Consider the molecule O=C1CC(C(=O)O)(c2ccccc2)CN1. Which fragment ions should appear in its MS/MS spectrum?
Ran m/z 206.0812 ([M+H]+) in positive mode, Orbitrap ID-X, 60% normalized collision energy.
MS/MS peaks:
79.054 10 = C6H7+ / 91.054 50 = C7H7+ / 95.049 2 / 103.054 13 = C8H7+ / 107.049 4 = C7H7O+ / 115.054 100 = C9H7+ / 116.062 3 = C9H8+ / 117.069 63 = C9H9+ / 119.049 2 = C8H7O+ / 132.080 7 = C9H10N+ / 160.075 3 = C10H10NO+
